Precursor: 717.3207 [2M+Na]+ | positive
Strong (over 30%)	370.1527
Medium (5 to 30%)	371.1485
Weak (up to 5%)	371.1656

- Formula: C18H22FN3O3
- What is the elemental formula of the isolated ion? C36H44F2N6NaO6+
- Instrument: Bruker timsTOF Pro 2
- Collision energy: 20/40/60 eV combined
